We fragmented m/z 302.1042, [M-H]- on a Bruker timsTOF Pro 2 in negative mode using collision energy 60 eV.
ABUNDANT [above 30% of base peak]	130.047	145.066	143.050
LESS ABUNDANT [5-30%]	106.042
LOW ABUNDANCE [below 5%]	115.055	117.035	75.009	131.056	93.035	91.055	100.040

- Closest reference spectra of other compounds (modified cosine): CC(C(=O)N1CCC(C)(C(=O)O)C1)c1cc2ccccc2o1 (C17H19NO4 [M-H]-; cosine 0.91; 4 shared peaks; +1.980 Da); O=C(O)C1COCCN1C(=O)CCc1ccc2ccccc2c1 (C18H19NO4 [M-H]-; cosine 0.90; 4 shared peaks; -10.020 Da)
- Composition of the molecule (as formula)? C16H17NO5
- Can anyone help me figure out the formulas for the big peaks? 145.066 C10H9O-, 143.050 C10H7O-, 115.055 C9H7-
- What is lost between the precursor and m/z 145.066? C6H7NO4
- Rings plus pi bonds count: 9
- Moieties: carboxylic acid, amide, benzene ring, morpholine, furan
- Can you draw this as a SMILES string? CC(C(=O)N1CCOC(C(=O)O)C1)c1cc2ccccc2o1
